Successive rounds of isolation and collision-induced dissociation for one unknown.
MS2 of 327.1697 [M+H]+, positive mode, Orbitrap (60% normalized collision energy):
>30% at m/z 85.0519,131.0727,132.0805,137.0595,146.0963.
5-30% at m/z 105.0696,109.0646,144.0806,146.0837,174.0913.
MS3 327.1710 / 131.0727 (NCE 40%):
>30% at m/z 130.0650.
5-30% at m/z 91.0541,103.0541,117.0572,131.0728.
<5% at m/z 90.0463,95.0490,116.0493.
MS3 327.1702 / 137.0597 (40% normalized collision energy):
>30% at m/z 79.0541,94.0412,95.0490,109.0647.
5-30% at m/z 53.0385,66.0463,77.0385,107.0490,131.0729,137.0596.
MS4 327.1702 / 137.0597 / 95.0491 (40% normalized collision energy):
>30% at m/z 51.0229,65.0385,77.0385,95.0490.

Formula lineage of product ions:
C19H23N2O3+, minus C10H14NO3 gives C9H9N+
C19H23N2O3+, minus C11H14N2O gives C8H9O2+, minus C2H2O gives C6H7O+
FORMULA: C19H22N2O3
SMILES: C1CN(C(=O)COc2cccc(OC)c2)Cc2ccccc2N1C
